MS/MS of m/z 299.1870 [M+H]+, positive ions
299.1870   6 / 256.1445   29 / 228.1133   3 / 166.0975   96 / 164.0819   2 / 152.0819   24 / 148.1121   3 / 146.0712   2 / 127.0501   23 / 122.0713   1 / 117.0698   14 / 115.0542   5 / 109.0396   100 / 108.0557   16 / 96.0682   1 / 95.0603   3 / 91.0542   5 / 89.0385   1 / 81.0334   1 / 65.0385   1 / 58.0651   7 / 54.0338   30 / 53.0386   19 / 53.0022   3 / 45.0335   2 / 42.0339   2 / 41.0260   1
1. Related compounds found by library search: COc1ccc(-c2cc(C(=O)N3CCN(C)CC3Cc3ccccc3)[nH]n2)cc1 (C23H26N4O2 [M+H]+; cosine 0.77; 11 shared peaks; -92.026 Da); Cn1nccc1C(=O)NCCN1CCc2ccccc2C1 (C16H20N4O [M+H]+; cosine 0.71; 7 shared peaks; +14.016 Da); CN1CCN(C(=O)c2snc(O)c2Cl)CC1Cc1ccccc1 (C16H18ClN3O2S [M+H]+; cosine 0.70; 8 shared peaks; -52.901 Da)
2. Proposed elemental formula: C17H22N4O
3. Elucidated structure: N1(C(=O)c2cc(C)[nH]n2)CCN(C)C(Cc2ccccc2)C1
4. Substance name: 2-benzyl-1-methyl-4-(3-methyl-1H-pyrazole-5-carbonyl)piperazine
5. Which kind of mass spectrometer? Orbitrap ID-X, MSn scans merged into one pseudo-MS2
6. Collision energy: stepped or merged NCE 20/30/40/60
